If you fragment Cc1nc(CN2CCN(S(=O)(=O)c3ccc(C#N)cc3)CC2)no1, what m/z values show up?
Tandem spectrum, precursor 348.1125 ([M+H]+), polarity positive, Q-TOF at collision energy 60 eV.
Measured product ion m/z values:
83.060 100 C4H7N2+
97.076 98 C5H9N2+
70.065 45 C4H8N+
68.050 37 C4H6N+
102.034 32 C7H4N+
82.053 22 C4H6N2+
81.045 11 C4H5N2+
96.068 7 C5H8N2+
69.045 7 C3H5N2+
80.050 6 C5H6N+
69.057 5 C4H7N+
140.083 5 C6H10N3O+
82.064 5 C5H8N+
95.062 4 C5H7N2+
130.042 4
264.082 4 C12H14N3O2S+
CCS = 185.0
